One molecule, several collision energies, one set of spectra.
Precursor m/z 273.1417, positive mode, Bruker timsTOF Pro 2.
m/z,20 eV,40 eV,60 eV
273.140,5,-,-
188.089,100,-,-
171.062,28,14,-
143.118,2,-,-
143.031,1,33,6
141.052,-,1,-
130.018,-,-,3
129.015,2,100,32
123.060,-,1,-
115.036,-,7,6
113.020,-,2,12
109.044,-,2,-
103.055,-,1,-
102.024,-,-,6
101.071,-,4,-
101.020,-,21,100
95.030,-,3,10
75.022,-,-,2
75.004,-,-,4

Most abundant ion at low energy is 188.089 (C9H12F2NO+); at high energy it is 101.020 (C5H3F2+).
ADDUCT	[M+H]+
FRAGMENTS	188.089 C9H12F2NO+, 171.062 C9H9F2O+, 143.031 C7H5F2O+, 129.015 C6H3F2O+, 113.020 C6H3F2+, 101.020 C5H3F2+, 95.030 C6H4F+
FORMULA	C13H18F2N2O2
SMILES	C(C)(C)NC(=O)NC(C)COc1ccc(F)cc1F
